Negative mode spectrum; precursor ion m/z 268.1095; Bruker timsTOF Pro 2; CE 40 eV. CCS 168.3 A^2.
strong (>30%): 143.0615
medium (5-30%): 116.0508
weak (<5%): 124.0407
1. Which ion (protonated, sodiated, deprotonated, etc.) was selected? [M-H]-
2. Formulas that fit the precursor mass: C7H17ClFN7O (+0.2 ppm), C15H15N3O2 (+1.3 ppm), C10H18F3N3S (-2.1 ppm), C7H20ClN7S (-8.0 ppm); 19 CHNOPSFCl formulas within 10 ppm
3. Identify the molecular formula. C15H15N3O2
4. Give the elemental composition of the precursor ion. C15H14N3O2-
5. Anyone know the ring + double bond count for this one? 10
6. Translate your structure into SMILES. O=C(CNC(=O)C1CC1)Nc1cnc2ccccc2c1
7. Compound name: 2-(cyclopropylformamido)-N-(quinolin-3-yl)acetamide
